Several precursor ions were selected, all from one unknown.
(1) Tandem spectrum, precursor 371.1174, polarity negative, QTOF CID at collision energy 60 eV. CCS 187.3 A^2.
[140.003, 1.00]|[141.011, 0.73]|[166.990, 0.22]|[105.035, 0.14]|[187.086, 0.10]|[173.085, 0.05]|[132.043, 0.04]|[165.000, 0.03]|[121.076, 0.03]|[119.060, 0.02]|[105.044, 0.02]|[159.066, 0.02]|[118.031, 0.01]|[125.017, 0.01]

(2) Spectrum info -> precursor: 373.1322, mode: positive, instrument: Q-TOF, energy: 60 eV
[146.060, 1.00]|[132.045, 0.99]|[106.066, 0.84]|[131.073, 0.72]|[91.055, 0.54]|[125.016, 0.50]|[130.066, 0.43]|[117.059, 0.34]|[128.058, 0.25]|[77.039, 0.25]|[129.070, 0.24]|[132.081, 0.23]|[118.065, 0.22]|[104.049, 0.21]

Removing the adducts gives 372.1247 from 371.1174 as [M-H]-; 372.1249 from 373.1322 as [M+H]+.
Question: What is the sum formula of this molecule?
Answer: C20H21ClN2O3
Question: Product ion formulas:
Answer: from the [M-H]- precursor, 187.086 C11H11N2O-, 166.990 C8H4ClO2-, 141.011 C7H6ClO-, 140.003 C7H5ClO-, 105.035 C7H5O-
Question: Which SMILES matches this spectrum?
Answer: COc1ccc(Cl)cc1CC(=O)NCc1cccc(NC(=O)C2CC2)c1
Question: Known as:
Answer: N-(3-{[2-(5-chloro-2-methoxyphenyl)acetamido]methyl}phenyl)cyclopropanecarboxamide
